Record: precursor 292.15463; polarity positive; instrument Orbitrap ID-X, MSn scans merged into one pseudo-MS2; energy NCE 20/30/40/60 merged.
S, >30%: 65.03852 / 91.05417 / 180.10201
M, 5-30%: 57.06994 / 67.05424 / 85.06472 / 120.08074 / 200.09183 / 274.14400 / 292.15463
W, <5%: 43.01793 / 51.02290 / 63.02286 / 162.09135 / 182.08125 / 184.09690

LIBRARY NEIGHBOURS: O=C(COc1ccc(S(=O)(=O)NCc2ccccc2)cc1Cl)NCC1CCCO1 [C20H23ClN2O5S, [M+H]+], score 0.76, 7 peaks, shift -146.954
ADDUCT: [M+H]+
NEUTRAL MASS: 291.1471
FORMULA: C16H21NO4
FRAGMENTS: 180.10201 C10H14NO2+; 91.05417 C7H7+; 65.03852 C5H5+
GROUPS: carboxylic acid, amide, benzene ring
SMILES: O=C(O)CCN(Cc1ccccc1)C(=O)C1CCOCC1
